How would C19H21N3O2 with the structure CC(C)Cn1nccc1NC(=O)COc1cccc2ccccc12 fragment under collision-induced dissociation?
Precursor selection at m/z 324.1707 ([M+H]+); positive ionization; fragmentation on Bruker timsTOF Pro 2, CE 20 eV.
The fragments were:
LARGE (>30%): m/z 324.1716 [C19H22N3O2+]
MEDIUM (5-30%): m/z 84.0557 [C3H6N3+] 124.0512 [C5H6N3O+] 125.0591 138.0667 [C6H8N3O+] 185.0605 [C12H9O2+] 250.0984 [C15H12N3O+] 268.1087 [C15H14N3O2+]
Ion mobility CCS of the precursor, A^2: 172.9
